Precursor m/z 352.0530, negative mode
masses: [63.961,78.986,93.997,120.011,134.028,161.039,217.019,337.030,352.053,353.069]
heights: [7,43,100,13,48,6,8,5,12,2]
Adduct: [M-H]-
Formula: C15H16ClN3O3S
Fragments: 134.028 C4H8NO2S-, 93.997 CH4NO2S-, 78.986 CH3O2S-
Smiles: CS(=O)(=O)NC1CCN(C(=O)c2cc(Cl)cc3cccnc23)C1
Instrument: Bruker timsTOF Pro 2
Collision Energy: 40 eV
Ccs: 184.8
